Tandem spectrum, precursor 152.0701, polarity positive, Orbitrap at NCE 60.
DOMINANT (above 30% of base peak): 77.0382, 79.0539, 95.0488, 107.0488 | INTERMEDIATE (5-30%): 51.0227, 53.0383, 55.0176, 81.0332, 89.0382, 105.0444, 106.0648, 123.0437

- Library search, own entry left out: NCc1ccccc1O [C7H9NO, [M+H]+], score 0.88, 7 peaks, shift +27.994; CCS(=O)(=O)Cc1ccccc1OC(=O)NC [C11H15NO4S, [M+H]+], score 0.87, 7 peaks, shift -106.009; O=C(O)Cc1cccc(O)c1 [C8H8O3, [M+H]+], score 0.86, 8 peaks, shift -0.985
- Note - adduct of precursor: [M+H-H2O]+
- Provide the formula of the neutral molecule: C8H11NO3
- Biosynthesis-based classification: Alkaloids / Tyrosine alkaloids / Phenylethylamines
- Suggested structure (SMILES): NCC(O)c1ccc(O)c(O)c1
- Give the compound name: norepinephrine
- Organisms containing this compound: Vicia faba, Portulaca oleracea, Homo sapiens, Portulaca grandiflora
